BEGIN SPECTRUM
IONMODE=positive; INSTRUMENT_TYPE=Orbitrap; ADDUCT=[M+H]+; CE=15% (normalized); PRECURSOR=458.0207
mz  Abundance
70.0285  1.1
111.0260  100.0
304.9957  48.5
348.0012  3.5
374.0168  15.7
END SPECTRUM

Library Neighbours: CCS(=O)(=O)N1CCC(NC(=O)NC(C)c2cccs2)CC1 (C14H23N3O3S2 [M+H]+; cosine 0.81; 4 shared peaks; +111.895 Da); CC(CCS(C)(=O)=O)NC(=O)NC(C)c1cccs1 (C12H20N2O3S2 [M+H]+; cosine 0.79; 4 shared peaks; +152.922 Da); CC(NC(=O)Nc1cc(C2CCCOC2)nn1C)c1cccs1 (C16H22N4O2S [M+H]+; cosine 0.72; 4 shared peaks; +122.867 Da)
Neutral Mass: 457.0129
Formula: C17H20BrN3O3S2
Smiles: CC(NC(=O)N1CCN(S(=O)(=O)c2cccc(Br)c2)CC1)c1cccs1
